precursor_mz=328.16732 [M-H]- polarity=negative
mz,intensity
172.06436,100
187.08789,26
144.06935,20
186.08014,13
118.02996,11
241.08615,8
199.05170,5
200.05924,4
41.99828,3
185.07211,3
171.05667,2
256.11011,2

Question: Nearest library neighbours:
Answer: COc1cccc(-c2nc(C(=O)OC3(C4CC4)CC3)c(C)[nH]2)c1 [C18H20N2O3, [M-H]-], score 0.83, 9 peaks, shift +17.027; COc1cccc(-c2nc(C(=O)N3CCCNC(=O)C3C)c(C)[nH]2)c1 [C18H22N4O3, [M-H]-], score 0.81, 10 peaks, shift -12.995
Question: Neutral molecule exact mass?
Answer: 329.1739
Question: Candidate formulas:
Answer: C12H29Cl2N5O (-1.0 ppm), C18H23N3O3 (+2.0 ppm), C10H27N5O5S (+4.0 ppm), C14H27F3NO2P (+4.4 ppm); 17 CHNOPSFCl formulas within 5 ppm
Question: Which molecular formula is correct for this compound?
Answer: C18H23N3O3
Question: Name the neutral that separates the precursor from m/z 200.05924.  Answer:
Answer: C7H14NO
Question: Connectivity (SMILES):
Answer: c1(C)[nH]c(-c2cccc(OC)c2)nc1C(=O)N1CCOCC1(C)C
Question: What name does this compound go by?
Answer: 4-[2-(3-methoxyphenyl)-5-methyl-1H-imidazole-4-carbonyl]-3,3-dimethylmorpholine
Question: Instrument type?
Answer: Orbitrap ID-X
Question: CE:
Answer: NCE 60%
